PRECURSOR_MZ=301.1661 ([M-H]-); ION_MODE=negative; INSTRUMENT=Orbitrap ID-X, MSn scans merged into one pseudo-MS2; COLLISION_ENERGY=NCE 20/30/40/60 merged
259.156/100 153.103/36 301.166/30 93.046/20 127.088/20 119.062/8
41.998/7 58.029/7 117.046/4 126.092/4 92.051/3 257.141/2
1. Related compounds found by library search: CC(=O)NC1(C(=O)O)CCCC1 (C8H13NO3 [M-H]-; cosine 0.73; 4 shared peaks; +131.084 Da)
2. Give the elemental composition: C16H22N4O2
3. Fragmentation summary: 259.156 C14H19N4O-, 153.103 C8H13N2O-, 93.046 C5H5N2-
4. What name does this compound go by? 1-acetyl-N-[1-(pyridin-2-yl)azetidin-3-yl]piperidine-4-carboxamide
5. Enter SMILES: O=C(C)N1CCC(C(=O)NC2CN(c3ccccn3)C2)CC1
